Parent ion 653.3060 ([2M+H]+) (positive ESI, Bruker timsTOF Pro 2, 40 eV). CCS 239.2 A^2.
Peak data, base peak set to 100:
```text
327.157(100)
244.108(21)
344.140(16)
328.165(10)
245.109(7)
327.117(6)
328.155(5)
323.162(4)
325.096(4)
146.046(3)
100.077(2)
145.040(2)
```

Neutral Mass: 326.1491
Formula: C16H18N6O2
Fragments: 327.157 C16H19N6O2+, 244.108 C13H14N3O2+
Smiles: COC1CC(c2nncn2C)N(C(=O)c2n[nH]c3ccccc23)C1
